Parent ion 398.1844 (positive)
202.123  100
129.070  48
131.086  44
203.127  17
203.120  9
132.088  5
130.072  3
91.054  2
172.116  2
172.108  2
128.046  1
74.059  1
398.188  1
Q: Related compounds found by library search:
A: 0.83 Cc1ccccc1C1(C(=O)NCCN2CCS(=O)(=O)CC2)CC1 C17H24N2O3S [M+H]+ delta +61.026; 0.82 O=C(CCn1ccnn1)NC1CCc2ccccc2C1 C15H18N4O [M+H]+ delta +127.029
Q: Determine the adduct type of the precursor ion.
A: [M+Na]+
Q: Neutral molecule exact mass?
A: 375.1947
Q: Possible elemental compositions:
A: C23H25N3O2 (+1.3 ppm), C22H30ClNO2 (-3.5 ppm), C18H31FNO4P (-6.1 ppm), C11H22F5N9 (+8.9 ppm), C15H32F2NO5P (-9.2 ppm); 61 CHNOPSFCl formulas within 10 ppm
Q: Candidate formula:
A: C23H25N3O2
Q: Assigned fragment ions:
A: 202.123 C13H16NO+; 131.086 C10H11+; 129.070 C10H9+
Q: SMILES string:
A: Cc1ccccc1Cc1noc(CN2CCOC3(CCc4ccccc43)C2)n1
Q: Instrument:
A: Bruker timsTOF Pro 2
Q: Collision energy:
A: 40 eV
Q: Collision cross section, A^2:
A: 182.3
